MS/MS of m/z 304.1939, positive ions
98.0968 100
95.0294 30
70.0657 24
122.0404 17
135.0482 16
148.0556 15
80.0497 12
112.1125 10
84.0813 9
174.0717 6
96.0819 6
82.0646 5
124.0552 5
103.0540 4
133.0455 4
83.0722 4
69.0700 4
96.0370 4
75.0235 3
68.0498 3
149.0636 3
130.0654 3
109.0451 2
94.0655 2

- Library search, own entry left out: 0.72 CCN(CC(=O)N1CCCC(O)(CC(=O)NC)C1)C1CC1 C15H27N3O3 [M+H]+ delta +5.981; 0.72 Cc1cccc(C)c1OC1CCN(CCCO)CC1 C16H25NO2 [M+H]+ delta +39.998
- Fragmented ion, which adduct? [M+H]+
- Candidate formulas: C15H29NO3S (-0.6 ppm), C16H22FN5 (+2.3 ppm), C10H24F3N5O2 (-5.2 ppm), C11H25N7OS (+8.2 ppm), C13H26FN5S (-8.8 ppm); 8 CHNOPSFCl formulas within 10 ppm
- Elemental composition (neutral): C16H22FN5
- Annotated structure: CC1CC(NCc2cn(-c3ccc(F)cc3)nn2)CCN1C
- Instrument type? Bruker timsTOF Pro 2
- CE: 60 eV
- Collision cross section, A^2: 174.3
